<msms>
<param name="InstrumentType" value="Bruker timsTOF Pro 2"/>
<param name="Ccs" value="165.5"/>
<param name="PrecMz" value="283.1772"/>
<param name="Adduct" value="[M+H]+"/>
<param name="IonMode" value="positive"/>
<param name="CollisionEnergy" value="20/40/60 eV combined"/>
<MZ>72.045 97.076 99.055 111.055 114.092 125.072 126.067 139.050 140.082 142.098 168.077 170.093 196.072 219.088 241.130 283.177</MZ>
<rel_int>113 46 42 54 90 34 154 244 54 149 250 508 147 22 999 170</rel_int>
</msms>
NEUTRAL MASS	282.1692
PRECURSOR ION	C13H23N4O3+
FRAGMENTS	241.130 C10H17N4O3+, 170.093 C7H12N3O2+, 168.077 C7H10N3O2+, 139.050 C6H7N2O2+, 126.067 C5H8N3O+
NEUTRAL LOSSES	C3H6 (propene) to 241.130
FORMULA	C13H22N4O3
RDBE	5
GROUPS	lactam, urea, piperazine
SMILES	CCN(C(=O)N1CCN2C(=O)C(=O)NCC2C1)C(C)C
